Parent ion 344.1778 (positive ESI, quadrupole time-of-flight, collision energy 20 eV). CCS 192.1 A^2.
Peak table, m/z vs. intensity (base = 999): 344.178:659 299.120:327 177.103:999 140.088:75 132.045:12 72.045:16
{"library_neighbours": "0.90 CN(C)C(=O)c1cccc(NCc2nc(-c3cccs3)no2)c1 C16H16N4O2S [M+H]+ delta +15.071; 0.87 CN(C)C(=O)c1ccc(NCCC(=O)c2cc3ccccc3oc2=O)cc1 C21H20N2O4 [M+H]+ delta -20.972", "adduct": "[M+H]+", "neutral_mass": "343.1696", "candidate_formulas": "C19H22FN3O2 (+2.7 ppm), C15H31Cl2NO3 (+7.1 ppm), C12H19F2N9O (+7.2 ppm); 44 CHNOPSFCl formulas within 10 ppm", "formula": "C19H22FN3O2", "rdbe": "10", "groups": "amide; aniline nitrogen; benzene ring; aryl fluoride", "name": "4-({[ethyl(4-fluorophenyl)carbamoyl]methyl}amino)-N,N-dimethylbenzamide", "smiles": "CCN(C(=O)CNc1ccc(C(=O)N(C)C)cc1)c1ccc(F)cc1"}
